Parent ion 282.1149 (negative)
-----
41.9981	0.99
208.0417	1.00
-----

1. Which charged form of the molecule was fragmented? [M-H]-
2. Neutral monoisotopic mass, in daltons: 283.1220
3. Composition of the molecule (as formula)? C14H18FNO4
4. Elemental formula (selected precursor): C14H17FNO4-
5. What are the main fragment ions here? 208.0417 C10H7FNO3-, 41.9981 CNO-
6. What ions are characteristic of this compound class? 41.9981 = cyanate
7. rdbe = 6
8. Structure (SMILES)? CC(C)(C)OC(=O)NC(CC(=O)O)c1ccc(F)cc1
9. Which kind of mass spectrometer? Orbitrap ID-X
10. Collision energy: 15% (normalized)
